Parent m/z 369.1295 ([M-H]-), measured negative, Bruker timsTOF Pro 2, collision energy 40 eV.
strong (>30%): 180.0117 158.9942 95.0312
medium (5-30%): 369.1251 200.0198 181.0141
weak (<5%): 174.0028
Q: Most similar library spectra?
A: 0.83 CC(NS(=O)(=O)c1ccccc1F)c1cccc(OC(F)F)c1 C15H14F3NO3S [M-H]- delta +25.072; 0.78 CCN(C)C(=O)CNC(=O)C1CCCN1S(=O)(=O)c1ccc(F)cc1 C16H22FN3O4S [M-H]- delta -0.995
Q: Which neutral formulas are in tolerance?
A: C17H23FN2O4S (+1.4 ppm), C17H26N2O3S2 (-4.6 ppm), C14H23N6O2PS (+7.3 ppm), C14H24ClF5O3 (+9.1 ppm), C13H24F5O4P (+9.6 ppm); 103 CHNOPSFCl formulas within 10 ppm
Q: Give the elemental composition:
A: C17H23FN2O4S
Q: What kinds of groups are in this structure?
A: amide, sulfonamide, benzene ring, aryl fluoride
Q: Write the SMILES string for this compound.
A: CC(NS(=O)(=O)c1ccccc1F)C(=O)N(CC1CCOC1)C1CC1
